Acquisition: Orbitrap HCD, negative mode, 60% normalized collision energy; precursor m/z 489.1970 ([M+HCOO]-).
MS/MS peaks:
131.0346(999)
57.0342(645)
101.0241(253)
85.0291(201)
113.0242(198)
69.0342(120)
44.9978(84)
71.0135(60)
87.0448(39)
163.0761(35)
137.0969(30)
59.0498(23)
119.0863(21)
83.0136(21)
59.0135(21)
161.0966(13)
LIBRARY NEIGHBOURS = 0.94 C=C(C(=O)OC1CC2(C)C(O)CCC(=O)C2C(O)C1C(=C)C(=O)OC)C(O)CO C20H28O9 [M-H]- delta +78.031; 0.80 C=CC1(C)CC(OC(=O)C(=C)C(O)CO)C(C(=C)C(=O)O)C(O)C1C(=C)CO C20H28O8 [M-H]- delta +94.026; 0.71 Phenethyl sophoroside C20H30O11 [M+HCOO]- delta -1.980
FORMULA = C21H32O10
PRECURSOR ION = C22H33O12-
FRAGMENTS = 131.0346 C5H7O4-; 113.0242 C5H5O3-; 101.0241 C4H5O3-; 85.0291 C4H5O2-; 71.0135 C3H3O2-; 69.0342 C4H5O-; 57.0342 C3H5O-; 44.9978 CHO2-
SMILES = C1(OC(=O)C(=C)C(O)CO)CC2(C)C(O)CCC(O)(CO)C2C(O)C1C(=C)C(=O)OC
NAME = challenge-189
